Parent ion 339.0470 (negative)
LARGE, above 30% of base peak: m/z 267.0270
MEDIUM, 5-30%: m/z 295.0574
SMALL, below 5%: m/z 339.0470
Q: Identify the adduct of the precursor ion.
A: [M-H]-
Q: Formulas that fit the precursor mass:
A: C14H16N2O4S2 (-2.6 ppm), C14H13F5O2S (-4.0 ppm), C8H13ClF4N4O4 (-5.5 ppm); 122 CHNOPSFCl formulas within 10 ppm
Q: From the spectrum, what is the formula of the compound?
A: C14H16N2O4S2
Q: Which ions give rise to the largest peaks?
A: 295.0574 C13H15N2O2S2-, 267.0270 C11H11N2O2S2-
Q: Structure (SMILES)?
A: CCn1cc(S(=O)(=O)N2CCc3sccc3C2)cc1C(=O)O
Q: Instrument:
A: Bruker timsTOF Pro 2
Q: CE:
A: 20 eV
Q: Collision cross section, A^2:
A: 181.7
